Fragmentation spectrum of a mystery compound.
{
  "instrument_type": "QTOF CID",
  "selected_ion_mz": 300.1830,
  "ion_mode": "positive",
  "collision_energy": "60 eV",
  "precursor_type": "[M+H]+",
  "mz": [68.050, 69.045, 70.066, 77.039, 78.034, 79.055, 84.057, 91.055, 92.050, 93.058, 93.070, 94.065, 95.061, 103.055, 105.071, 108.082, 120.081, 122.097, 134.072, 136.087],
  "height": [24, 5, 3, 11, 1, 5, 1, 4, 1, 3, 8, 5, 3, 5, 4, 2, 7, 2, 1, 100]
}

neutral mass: 299.1746
precursor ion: C16H22N5O+
fragments: 136.087 C7H10N3+, 120.081 C8H10N+, 93.070 C7H9+, 77.039 C6H5+, 68.050 C4H6N+
diagnostic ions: 91.055 = benzyl/tropylium; 77.039 = phenyl
formula: C16H21N5O
rdbe: 9
groups: urea, benzene ring
smiles: C1CCn2nc(C)nc2C1NC(=O)Nc1ccc(CC)cc1
name: 1-(4-ethylphenyl)-3-{2-methyl-5H,6H,7H,8H-[1,2,4]triazolo[1,5-a]pyridin-8-yl}urea
